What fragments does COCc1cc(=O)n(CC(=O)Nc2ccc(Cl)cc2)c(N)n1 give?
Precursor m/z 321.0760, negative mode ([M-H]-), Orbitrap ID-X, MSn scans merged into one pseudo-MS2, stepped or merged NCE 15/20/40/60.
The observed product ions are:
strong (>30%): 194.0569 [C8H8N3O3-]
medium (5-30%): 41.9984 [CNO-] 118.0411 [C6H4N3-] 122.0360 [C5H4N3O-] 163.0387 164.0465 [C7H6N3O2-] 166.0622 [C7H8N3O2-] 178.0257 [C7H4N3O3-]
weak (<5%): 41.0143 91.0301 [C5H3N2-] 105.0332 [C5H3N3-] 126.0111 [C6H5ClN-] 150.0309 [C6H4N3O2-] 179.0337
